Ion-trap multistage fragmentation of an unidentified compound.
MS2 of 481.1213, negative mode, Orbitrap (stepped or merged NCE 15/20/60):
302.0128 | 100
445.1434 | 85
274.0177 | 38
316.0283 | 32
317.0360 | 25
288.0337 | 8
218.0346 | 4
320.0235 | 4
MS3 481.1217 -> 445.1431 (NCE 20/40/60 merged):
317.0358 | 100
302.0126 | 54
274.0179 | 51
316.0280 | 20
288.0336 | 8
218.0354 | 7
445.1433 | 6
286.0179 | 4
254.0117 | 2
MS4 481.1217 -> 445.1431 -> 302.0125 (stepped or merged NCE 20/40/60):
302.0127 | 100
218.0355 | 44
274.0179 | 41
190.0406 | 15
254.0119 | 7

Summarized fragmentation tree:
C22H24Cl2FN4O3- -(ClH)-> C22H23ClFN4O3-
- Precursor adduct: [M+Cl]-
- Based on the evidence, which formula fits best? C22H24ClFN4O3
- Chemical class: Organoheterocyclic compounds > Diazanaphthalenes > Benzodiazines
- Annotation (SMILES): COc1cc2ncnc(Nc3ccc(F)c(Cl)c3)c2cc1OCCCN1CCOCC1
- What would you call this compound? Gefitinib
